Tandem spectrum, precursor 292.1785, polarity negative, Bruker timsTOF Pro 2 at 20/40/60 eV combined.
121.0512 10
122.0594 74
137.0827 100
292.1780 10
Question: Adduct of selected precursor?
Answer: [M-H]-
Question: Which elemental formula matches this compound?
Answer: C14H23N5O2
Question: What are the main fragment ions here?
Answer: 137.0827 C6H9N4-, 122.0594 C7H8NO-, 121.0512 C5H5N4-
Question: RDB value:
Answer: 6
Question: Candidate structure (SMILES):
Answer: COCC1(CNC(=O)Nc2cnc(N(C)C)nc2)CCC1
